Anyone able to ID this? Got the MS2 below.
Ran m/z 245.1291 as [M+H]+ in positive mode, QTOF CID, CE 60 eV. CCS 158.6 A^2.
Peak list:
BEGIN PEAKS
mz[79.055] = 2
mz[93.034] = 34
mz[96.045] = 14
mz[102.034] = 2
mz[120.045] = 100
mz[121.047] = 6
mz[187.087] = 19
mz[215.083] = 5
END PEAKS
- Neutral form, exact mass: 244.1212
- What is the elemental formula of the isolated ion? C14H17N2O2+
- Which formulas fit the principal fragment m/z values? 187.087 C11H11N2O+; 120.045 C7H6NO+; 93.034 C6H5O+
- Assignment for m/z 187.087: C11H11N2O+
- What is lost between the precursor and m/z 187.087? C3H6O
- Molecular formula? C14H16N2O2
- What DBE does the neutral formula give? 8
- Substructure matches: phenol, benzene ring, pyrimidine
- Output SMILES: CCC(C)c1cc(=O)[nH]c(-c2cccc(O)c2)n1
